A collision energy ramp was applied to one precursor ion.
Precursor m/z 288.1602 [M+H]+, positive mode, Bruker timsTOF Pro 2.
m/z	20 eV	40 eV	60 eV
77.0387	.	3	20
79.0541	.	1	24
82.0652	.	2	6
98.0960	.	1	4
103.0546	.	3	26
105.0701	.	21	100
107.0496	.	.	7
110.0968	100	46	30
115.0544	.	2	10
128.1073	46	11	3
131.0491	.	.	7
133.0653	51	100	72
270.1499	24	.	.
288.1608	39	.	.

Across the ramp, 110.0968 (C7H12N+) is the base peak at the low end and 105.0701 (C8H9+) at the high end.
formula	C17H21NO3
smiles	O=C(C1CCc2cccc(O)c21)N1CCCC2CC21CO
